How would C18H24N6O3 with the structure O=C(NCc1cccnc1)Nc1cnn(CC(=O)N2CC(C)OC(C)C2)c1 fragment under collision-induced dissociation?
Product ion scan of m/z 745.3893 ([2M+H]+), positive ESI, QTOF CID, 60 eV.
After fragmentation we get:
92.0488 42 C6H6N+
98.0981 35 C6H12N+
109.0759 109 C6H9N2+
135.0562 35 C7H7N2O+
230.1036 70 C11H12N5O+
239.1499 88 C11H19N4O2+
265.1300 226 C12H17N4O3+
373.1988 999 C18H25N6O3+
